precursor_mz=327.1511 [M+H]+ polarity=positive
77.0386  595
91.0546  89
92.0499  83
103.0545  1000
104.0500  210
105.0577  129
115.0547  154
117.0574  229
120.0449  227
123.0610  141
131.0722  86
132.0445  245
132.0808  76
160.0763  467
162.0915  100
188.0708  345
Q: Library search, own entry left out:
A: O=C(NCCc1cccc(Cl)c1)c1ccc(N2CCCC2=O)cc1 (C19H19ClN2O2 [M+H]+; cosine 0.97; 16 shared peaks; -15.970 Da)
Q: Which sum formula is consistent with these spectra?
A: C19H19FN2O2
Q: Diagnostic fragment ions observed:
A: 91.0546 = benzyl/tropylium, 77.0386 = phenyl
Q: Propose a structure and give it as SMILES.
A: O=C(NCCc1cccc(F)c1)c1ccc(N2CCCC2=O)cc1
Q: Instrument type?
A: Bruker timsTOF Pro 2
Q: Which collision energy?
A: 60 eV
Q: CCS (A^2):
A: 181.8
